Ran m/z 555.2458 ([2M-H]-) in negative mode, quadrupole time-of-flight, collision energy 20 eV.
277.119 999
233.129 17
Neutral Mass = 278.1267
Formula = C14H18N2O4
Precursor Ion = C28H35N4O8-
Fragments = 277.119 C14H17N2O4-
Smiles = CC1OCCC1NC(=O)NCc1ccc(C(=O)O)cc1
